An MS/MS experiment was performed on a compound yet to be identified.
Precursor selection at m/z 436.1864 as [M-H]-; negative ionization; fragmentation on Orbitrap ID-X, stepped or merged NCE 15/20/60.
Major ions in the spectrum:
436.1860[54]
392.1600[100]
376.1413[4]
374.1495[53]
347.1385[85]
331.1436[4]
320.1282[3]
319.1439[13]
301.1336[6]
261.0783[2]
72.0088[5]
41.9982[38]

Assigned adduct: [M-H]-. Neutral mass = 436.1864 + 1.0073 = 437.1937 Da.
Filtering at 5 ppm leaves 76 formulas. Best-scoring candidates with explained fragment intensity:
C17H24FN9O4 +0.3 ppm, 100%
C18H28N7O4P -0.8 ppm, 100%
C24H27N3O5 -3.2 ppm, 100%
Equal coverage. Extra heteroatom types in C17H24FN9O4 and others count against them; C24H27N3O5 stands (-3.2 ppm, RDBE 13).
The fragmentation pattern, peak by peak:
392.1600 C22H22N3O4-, loss of C2H4O
374.1495 C22H20N3O3-, loss of C2H6O2
347.1385 C21H19N2O3-, loss of C3H7NO2
319.1439 C20H19N2O2-, loss of C4H7NO3
41.9982 CNO-, loss of C23H26N2O4; cyanate
Likely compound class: Benzenoids > Benzene and substituted derivatives > Benzoic acids and derivatives
The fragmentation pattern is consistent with CC(O)C(NC(=O)c1ccc(C#Cc2ccc(CN3CCOCC3)cc2)cc1)C(=O)NO, formula C24H27N3O5.
